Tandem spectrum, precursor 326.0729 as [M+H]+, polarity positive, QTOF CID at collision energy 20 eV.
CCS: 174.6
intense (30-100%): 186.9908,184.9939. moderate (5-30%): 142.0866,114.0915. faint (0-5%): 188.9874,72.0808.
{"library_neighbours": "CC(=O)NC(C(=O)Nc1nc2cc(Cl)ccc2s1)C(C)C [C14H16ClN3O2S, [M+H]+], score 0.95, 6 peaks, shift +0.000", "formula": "C14H16ClN3O2S", "fragments": "184.9939 C7H6ClN2S+, 142.0866 C7H12NO2+, 114.0915 C6H12NO+", "rdbe": "8", "smiles": "CC(=O)NC(C(=O)Nc1nc2ccc(Cl)cc2s1)C(C)C"}
